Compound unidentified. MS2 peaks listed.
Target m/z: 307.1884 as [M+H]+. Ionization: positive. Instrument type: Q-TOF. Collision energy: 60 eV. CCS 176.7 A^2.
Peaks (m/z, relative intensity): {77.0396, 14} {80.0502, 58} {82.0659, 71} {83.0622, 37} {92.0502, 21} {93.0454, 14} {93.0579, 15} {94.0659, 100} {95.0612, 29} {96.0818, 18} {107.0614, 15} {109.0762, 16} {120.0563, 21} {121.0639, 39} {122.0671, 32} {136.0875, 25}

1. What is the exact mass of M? 306.1804
2. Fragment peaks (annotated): 94.0659 C6H8N+; 82.0659 C5H8N+; 80.0502 C5H6N+
3. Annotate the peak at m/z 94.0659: C6H8N+
4. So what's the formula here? C14H22N6O2
5. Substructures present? amide; aniline nitrogen
6. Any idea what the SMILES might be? C1(CNC(=O)C2=C(C)N(C)c3nnnn3C2C)CCCOC1
